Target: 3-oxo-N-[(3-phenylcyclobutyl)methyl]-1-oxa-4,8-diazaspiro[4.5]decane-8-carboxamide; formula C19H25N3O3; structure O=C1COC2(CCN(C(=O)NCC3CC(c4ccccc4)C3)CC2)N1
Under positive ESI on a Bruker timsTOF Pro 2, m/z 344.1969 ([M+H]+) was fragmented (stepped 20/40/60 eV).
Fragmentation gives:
<5%: 97.0399, 162.1276, 145.1005, 99.0917 | 5-30%: 344.1968, 91.0545, 125.0711, 217.1338, 183.0767, 269.1644, 205.1342 | >30%: 157.0974, 82.0655, 128.0708, 70.0654, 140.0710
